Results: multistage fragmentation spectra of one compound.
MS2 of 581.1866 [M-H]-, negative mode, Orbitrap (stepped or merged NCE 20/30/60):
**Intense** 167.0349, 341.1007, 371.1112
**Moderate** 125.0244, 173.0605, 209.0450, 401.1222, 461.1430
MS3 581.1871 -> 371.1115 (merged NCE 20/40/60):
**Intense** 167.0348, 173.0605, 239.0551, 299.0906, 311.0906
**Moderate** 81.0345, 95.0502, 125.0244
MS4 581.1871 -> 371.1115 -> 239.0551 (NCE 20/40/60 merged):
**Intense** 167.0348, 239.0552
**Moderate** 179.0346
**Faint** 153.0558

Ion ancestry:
C27H33O14- -(C7H14O7)-> C20H19O7- -(C9H8O)-> C11H11O6-
formula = C27H34O14
class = Linear 1,3-diarylpropanoids / Chalcones and dihydrochalcones
smiles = c1ccccc1CCC(=O)c1c(O)c(C2OC(CO)C(O)C(O)C2O)c(O)c(C2OC(CO)C(O)C(O)C2O)c1O
